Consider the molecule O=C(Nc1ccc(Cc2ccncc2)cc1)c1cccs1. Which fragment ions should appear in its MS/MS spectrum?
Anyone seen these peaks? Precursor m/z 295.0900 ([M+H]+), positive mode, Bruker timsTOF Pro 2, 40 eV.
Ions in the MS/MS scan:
strong (>30%): 110.990 183.093
medium (5-30%): 295.091 184.100 169.089 211.088 156.082 92.050
